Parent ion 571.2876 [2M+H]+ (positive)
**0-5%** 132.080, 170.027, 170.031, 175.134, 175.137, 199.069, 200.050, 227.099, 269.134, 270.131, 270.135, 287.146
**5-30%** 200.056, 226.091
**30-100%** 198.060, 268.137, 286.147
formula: C14H23NO3S
fragments: 286.147 C14H24NO3S+, 268.137 C14H22NO2S+, 226.091 C11H16NO2S+, 198.060 C9H12NO2S+
rdbe: 4
smiles: CCS(=O)(=O)c1ccc(NCC(C)(O)C(C)C)cc1
name: 1-{[4-(ethanesulfonyl)phenyl]amino}-2,3-dimethylbutan-2-ol
instrument: Bruker timsTOF Pro 2
collision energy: 20/40/60 eV combined
ccs: 239.7
